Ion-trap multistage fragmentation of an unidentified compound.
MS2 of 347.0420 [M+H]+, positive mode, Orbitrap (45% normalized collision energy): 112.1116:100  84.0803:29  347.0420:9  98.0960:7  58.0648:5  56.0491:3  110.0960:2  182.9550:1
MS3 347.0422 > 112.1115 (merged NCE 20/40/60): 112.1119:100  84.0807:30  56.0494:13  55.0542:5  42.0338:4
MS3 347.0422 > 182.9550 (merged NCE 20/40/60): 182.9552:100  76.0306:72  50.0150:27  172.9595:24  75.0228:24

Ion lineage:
C13H20BrN2O2S+ -(C6H6BrNO2S)-> C7H14N+
Suggest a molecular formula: C13H19BrN2O2S
Please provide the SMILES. CCN1CCCC1CNS(=O)(=O)c1ccc(Br)cc1
